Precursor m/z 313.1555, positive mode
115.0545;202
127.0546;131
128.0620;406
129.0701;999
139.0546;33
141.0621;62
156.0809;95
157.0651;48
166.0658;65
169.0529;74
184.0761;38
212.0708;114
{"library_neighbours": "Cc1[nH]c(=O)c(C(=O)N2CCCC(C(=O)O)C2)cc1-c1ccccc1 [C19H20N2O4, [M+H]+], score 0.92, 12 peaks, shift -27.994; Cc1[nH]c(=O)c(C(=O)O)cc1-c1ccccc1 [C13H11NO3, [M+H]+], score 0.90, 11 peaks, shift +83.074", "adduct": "[M+H]+", "neutral_mass": "312.1474", "candidate_formulas": "C15H27ClF2S (-2.5 ppm), C18H20N2O3 (+2.7 ppm), C14H26ClFO4 (-6.9 ppm), C15H24N2O3S (-8.1 ppm), C12H25ClN2O5 (+9.7 ppm); 36 CHNOPSFCl formulas within 10 ppm", "formula": "C18H20N2O3", "smiles": "O1CCCC1CNC(=O)c1cc(-c2ccccc2)c(C)[nH]c1=O", "instrument": "Bruker timsTOF Pro 2", "collision_energy": "60 eV", "ccs": "177.7"}
